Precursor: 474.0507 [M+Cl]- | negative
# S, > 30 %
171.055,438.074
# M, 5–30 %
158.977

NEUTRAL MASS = 439.0814
FORMULA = C19H16F3N3O4S
SMILES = c1ccccc1-c1ccc(=O)n(CCNS(=O)(=O)c2ccc(OC(F)(F)F)cc2)n1
INSTRUMENT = Orbitrap ID-X
COLLISION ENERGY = NCE 20
